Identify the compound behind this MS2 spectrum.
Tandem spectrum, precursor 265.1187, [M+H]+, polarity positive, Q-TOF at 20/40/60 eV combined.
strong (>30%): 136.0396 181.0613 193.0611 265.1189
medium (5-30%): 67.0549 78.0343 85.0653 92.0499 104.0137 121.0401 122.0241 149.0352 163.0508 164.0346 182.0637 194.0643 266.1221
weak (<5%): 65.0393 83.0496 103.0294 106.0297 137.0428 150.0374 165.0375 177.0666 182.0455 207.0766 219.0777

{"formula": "C13H16N2O4", "smiles": "COC(=O)c1cccc(C(=O)NC2CCOCC2)n1"}
